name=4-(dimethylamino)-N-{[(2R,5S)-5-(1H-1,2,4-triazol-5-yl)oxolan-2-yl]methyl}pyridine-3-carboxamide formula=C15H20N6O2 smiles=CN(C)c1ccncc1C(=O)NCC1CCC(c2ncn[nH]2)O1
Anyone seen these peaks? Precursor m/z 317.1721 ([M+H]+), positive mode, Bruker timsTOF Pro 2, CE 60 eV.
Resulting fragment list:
data:
  78.035: 262  # C5H4N+
  80.050: 88  # C5H6N+
  92.050: 196  # C6H6N+
  93.053: 253
  94.066: 564
  105.046: 113  # C6H5N2+
  106.053: 174  # C6H6N2+
  119.061: 179  # C7H7N2+
  121.077: 1000  # C7H9N2+
  149.072: 757  # C8H9N2O+
Collision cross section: 173.6
